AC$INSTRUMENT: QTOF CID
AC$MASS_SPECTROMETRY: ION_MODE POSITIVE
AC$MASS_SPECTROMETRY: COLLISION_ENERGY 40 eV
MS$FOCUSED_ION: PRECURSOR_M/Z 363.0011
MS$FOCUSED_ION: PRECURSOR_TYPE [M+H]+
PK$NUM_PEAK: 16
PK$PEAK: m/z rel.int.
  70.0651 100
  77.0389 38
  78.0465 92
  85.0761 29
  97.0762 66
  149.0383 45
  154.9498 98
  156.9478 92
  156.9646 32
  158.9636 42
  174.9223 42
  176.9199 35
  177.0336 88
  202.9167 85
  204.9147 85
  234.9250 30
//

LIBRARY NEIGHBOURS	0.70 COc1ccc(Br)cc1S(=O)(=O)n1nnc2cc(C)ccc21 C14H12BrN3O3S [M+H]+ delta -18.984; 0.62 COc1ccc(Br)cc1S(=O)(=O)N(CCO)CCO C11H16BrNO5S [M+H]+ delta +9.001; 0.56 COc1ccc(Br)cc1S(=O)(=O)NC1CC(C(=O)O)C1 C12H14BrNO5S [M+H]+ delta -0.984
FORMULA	C12H15BrN2O4S
PRECURSOR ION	C12H16BrN2O4S+
FRAGMENTS	154.9498 C6H4Br+; 78.0465 C6H6+; 70.0651 C4H8N+
SMILES	COc1ccc(Br)cc1S(=O)(=O)NC1CCCNC1=O
NAME	5-bromo-2-methoxy-N-(2-oxopiperidin-3-yl)benzene-1-sulfonamide
